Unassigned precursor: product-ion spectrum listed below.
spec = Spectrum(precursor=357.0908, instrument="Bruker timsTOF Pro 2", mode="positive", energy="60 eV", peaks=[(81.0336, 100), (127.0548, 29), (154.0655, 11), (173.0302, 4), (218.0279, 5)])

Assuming [M+H]+, what neutral mass results? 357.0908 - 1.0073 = 356.0835 Da.
10 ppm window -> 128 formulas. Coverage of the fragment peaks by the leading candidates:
C16H10F2N6O2 +0.5 ppm, 100%
C11H16N8O2S2 -0.7 ppm, 100%
C18H16N2O4S +1.3 ppm, 100%
Fragment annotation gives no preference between C18H16N2O4S and C16H10F2N6O2; C18H16N2O4S is the formula (+1.3 ppm, RDBE 12).
Assign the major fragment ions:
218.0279 C11H8NO2S+, loss of C7H9NO2
173.0302 C10H7NS+, loss of C8H10NO4
154.0655 C11H8N+, loss of C7H9NO4S
127.0548 C10H7+, loss of C8H10N2O4S
81.0336 C5H5O+, loss of C13H12N2O3S
Each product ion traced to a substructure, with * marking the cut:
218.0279 *CN1c2cccc3cccc(c23)S1(=O)=O
127.0548 *c1cccc2cccc(*)c12
81.0336 *Cc1ccco1
All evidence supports C18H16N2O4S with the connectivity O=C(CCN1c2cccc3cccc(c23)S1(=O)=O)NCc1ccco1.
